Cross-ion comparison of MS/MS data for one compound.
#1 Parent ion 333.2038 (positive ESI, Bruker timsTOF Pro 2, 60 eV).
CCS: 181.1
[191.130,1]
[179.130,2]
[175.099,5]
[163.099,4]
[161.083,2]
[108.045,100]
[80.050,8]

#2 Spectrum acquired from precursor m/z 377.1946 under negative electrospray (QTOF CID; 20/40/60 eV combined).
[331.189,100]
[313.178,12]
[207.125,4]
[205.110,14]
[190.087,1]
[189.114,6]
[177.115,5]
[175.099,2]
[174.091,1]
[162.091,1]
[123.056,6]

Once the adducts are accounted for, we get 332.1965 from 333.2038 as [M+H]+; 332.1964 from 377.1946 as [M+HCOO]-.
Formula: C16H24N6O2
Fragments: from the [M+H]+ precursor, 175.099 C9H11N4+, 163.099 C8H11N4+, 108.045 C6H6NO+, 80.050 C5H6N+
Smiles: CN(C)c1nnc(C2CC(O)C(CNC(=O)c3ccn(C)c3)C2)[nH]1
